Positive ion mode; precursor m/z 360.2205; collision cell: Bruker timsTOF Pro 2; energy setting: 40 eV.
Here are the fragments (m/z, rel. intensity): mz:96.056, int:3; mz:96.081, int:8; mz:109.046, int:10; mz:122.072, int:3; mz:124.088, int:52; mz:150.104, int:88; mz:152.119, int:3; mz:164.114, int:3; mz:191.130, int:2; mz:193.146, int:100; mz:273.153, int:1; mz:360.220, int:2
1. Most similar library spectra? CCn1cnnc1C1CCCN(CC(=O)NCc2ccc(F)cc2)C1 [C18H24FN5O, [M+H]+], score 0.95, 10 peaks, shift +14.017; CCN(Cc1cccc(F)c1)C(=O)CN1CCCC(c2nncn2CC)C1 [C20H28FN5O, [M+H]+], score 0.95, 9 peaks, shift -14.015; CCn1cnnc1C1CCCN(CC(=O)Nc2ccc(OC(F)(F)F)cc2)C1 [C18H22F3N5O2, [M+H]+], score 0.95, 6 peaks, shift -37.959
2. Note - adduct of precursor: [M+H]+
3. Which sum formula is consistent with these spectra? C19H26FN5O
4. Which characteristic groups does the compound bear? amide, tertiary amine, benzene ring, piperidine, aryl fluoride
5. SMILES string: CCn1cnnc1C1CCCN(CC(=O)N(C)Cc2ccc(F)cc2)C1
